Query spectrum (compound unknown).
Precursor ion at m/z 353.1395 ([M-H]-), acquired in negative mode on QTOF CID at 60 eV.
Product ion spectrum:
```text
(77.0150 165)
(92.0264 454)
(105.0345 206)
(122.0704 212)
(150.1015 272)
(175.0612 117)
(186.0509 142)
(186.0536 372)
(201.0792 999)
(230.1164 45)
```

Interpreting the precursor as [M-H]- gives M = 353.1395 + 1.0073, i.e. 354.1468 Da.
Mass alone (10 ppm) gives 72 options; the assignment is C16H23ClN4O3, error +2.6 ppm, RDBE 7.
Peak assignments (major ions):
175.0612 C8H7N4O-, loss of C8H15ClO2
122.0704 C6H8N3-, loss of C10H14ClNO3
105.0345 C7H5O-, loss of C9H17ClN4O2
77.0150 C4HN2-, loss of C12H21ClN2O3
Verdict: CCN(CC)c1ncc(Cl)c(C(=O)NC2(C(=O)O)CCCCC2)n1 (formula C16H23ClN4O3).
